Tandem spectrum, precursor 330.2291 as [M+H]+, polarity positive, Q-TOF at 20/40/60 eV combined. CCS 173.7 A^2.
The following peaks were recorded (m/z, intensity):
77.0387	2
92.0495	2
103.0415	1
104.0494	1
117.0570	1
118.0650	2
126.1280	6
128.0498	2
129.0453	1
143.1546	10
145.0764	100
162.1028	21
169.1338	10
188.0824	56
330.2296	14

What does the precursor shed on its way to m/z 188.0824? C8H18N2
Empirical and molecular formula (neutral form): C18H27N5O
double_bond_equivalents: 8
Q: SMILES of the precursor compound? CN1CCC(CCNC(=O)NCc2nc3ccccc3n2C)CC1
